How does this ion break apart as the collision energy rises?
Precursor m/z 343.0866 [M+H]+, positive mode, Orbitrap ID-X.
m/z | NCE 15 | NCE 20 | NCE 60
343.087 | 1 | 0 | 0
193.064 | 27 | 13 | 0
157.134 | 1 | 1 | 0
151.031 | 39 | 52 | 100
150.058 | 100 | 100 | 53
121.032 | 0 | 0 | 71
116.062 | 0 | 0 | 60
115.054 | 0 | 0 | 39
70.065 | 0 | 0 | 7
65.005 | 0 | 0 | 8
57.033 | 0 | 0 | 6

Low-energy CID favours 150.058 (C5H12NO2S+), whereas high-energy CID favours 151.031 (C9H8Cl+).
What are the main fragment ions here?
193.064 C6H13N2O3S+, 151.031 C9H8Cl+, 150.058 C5H12NO2S+, 121.032 C4H9O2S+, 116.062 C9H8+, 115.054 C9H7+
Candidate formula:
C15H19ClN2O3S
What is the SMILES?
O=C(NC1CCc2c(Cl)cccc21)N1CCCS(=O)(=O)CC1
